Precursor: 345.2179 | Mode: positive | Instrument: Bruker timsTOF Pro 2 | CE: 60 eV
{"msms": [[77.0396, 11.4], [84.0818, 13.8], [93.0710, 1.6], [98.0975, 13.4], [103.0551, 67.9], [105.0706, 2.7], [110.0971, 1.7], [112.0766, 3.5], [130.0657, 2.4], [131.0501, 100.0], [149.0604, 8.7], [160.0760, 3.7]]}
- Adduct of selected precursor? [M+H]+
- Assigned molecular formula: C20H28N2O3
- Contained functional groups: carboxylic acid, lactam, tertiary amine, benzene ring, piperidine
- Translate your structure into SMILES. O=C(O)c1ccccc1CCN1CCC(CN2CCCCC2=O)CC1
